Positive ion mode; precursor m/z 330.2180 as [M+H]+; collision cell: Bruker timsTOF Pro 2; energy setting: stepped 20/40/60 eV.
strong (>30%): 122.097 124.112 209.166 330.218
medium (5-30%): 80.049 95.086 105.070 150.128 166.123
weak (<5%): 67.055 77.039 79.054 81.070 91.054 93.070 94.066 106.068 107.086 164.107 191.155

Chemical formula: C19H27N3O2
Top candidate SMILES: CC(=O)N1CC2CCCC(NC(C)C(=O)Nc3ccccc3)C2C1
